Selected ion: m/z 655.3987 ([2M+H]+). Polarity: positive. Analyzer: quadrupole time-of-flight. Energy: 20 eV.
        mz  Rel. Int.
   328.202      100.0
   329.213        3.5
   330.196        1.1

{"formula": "C19H25N3O2", "fragments": "328.202 C19H26N3O2+"}
